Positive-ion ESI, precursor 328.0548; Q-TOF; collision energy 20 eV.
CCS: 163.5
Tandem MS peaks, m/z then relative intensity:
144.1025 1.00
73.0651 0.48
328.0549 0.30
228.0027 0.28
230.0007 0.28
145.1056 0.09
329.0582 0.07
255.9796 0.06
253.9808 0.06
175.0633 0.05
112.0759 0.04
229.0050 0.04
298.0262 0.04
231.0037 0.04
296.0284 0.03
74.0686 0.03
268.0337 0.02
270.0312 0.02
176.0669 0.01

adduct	[M+H]+
fragments	296.0284 C13H15BrNO2+, 253.9808 C10H9BrNO2+, 228.0027 C9H11BrNO+, 175.0633 C10H9NO2+, 144.1025 C7H14NO2+, 112.0759 C6H10NO+, 73.0651 C4H9O+
formula	C14H18BrNO3
rdbe	6
smiles	O1CCN(C(=O)C(CC)OC)Cc2cc(Br)ccc21
